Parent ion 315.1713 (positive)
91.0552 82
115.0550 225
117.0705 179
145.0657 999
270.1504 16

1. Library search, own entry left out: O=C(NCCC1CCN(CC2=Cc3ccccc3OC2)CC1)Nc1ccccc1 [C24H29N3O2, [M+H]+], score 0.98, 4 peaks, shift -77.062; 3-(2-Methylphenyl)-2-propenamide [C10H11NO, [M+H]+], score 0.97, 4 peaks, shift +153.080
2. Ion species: [M+H]+
3. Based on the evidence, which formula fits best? C18H22N2O3
4. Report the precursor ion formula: C18H23N2O3+
5. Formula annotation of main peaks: 145.0657 C10H9O+; 117.0705 C9H9+; 115.0550 C9H7+
6. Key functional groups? amide; benzene ring; pyrrolidine
7. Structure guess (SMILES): NC(=O)C12CCOCC1CN(C(=O)c1cccc(C3CC3)c1)C2
8. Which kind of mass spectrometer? Bruker timsTOF Pro 2
9. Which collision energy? 40 eV
10. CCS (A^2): 175.8
